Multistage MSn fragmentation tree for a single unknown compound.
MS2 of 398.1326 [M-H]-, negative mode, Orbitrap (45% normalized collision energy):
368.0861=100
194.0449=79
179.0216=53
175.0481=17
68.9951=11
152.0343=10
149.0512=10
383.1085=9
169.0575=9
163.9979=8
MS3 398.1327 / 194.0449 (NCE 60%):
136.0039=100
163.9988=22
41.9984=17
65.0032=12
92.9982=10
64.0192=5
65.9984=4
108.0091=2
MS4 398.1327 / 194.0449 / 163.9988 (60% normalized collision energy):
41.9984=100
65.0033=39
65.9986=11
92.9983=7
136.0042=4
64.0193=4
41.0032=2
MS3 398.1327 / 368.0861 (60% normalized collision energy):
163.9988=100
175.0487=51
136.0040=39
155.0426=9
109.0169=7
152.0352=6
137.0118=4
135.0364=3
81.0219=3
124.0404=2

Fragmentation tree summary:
C18H19F3N3O4-, minus C9H11F3N2 gives C9H8NO4-, minus C2H6 gives C7H2NO4-
C18H19F3N3O4-, minus C2H6 gives C16H13F3N3O4-
1. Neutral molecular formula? C18H20F3N3O4
2. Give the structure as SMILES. COc1cc(NC(=O)Cn2nc(C(F)(F)F)c3c2CCC3)cc(OC)c1OC
